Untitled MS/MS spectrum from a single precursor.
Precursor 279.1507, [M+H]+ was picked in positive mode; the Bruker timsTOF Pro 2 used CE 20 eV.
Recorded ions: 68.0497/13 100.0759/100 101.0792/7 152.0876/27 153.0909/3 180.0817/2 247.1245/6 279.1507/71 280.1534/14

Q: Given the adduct [M+H]+, what is the neutral mass? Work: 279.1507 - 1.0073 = 278.1434 Da.
Within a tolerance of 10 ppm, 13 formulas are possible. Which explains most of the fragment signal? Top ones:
C15H19FN2O2 +1.3 ppm, 87%
C12H20F2N2O3 -2.8 ppm, 67%
C8H16F2N8O +6.9 ppm, 67%
C10H22N4O3S +7.8 ppm, 69%
Chosen: C15H19FN2O2. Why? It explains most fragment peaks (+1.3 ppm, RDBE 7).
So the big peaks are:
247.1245 C14H16FN2O+, loss of methanol (CH4O)
152.0876 C9H11FN+, loss of C6H9NO2
100.0759 C5H10NO+, loss of C10H10FNO
68.0497 C4H6N+, loss of C11H14FNO2
Product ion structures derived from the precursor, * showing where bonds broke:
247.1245 *C1CNC(C(=O)N2CCc3cc(F)ccc3C2)C1
152.0876 *N1CCc2cc(F)ccc2C1
100.0759 *C1CC(OC)CN1
68.0497 *C1CNC(*)C1
Assigned: 6-fluoro-2-[(2R,4S)-4-methoxypyrrolidine-2-carbonyl]-1,2,3,4-tetrahydroisoquinoline / C15H19FN2O2 / COC1CNC(C(=O)N2CCc3cc(F)ccc3C2)C1
